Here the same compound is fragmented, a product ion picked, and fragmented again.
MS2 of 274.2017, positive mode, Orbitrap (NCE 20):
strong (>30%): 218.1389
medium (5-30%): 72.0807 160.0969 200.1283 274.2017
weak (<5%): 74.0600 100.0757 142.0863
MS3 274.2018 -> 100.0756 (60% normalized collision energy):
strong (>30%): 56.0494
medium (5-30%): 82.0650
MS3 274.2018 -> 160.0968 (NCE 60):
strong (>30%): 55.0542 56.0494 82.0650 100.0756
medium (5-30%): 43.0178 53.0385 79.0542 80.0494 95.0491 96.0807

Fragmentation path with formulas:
C14H28NO4+ -(C9H18O3)-> C5H10NO+
C14H28NO4+ -(C7H14O)-> C7H14NO3+
Q: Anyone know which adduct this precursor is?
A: [M+H]+
Q: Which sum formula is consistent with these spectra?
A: C14H27NO4
Q: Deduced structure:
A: CC(C)(C)OC(=O)CC1CC(CCN)OC(C)(C)O1
